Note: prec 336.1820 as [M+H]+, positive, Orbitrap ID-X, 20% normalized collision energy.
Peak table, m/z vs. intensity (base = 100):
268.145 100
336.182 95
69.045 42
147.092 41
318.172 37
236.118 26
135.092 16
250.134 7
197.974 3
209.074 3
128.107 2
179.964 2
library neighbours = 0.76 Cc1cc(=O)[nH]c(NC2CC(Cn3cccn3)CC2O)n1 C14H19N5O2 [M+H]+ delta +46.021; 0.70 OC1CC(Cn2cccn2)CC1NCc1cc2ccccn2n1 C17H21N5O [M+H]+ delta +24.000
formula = C19H21N5O
rdbe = 12
groups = alcohol, benzene ring, piperidine, imidazole
smiles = OC(c1ncc[nH]1)C1CCN(c2cnc(-c3ccccc3)cn2)CC1
